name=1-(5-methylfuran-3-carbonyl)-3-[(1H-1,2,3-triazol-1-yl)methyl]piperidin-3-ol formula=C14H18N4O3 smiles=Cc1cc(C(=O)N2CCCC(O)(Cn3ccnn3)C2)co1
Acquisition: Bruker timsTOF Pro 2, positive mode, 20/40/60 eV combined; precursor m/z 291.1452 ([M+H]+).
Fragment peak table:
strong (>30%): 109.030
medium (5-30%): 81.035 96.082 192.103 204.103 291.146
weak (<5%): 165.114 222.114 263.140
CCS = 164.6
